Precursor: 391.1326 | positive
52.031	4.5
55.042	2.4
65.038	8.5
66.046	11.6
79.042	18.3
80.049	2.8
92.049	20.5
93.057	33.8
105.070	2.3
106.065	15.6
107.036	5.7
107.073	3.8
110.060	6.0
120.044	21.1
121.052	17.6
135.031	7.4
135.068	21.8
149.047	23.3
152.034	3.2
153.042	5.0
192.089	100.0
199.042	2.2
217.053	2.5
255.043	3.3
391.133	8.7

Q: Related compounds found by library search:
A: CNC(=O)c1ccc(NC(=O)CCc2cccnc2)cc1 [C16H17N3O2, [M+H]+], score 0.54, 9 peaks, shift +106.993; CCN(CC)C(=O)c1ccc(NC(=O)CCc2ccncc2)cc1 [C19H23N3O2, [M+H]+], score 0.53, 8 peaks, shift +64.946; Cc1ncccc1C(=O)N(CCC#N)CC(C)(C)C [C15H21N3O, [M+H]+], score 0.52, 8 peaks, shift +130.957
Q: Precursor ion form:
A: [M+H]+
Q: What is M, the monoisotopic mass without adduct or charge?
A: 390.1249
Q: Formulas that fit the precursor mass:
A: C18H28FO2PS2 (+0.2 ppm), C19H22N2O5S (+1.0 ppm), C18H20FN4O3P (-1.0 ppm), C12H17ClF2N10O (+2.5 ppm), C21H23ClO5 (+4.9 ppm); 74 CHNOPSFCl formulas within 5 ppm
Q: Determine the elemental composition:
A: C19H22N2O5S
Q: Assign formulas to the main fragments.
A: 192.089 C10H12N2O2+; 149.047 C8H7NO2+; 135.068 C8H9NO+; 120.044 C7H6NO+; 93.057 C6H7N+
Q: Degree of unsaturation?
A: 10
Q: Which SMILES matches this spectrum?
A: COc1cc(C)c(C)cc1S(=O)(=O)Nc1ccc2c(c1)C(=O)N(C)CCO2
Q: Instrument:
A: Orbitrap ID-X, MSn scans merged into one pseudo-MS2
Q: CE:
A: NCE 20/30/40/60 merged
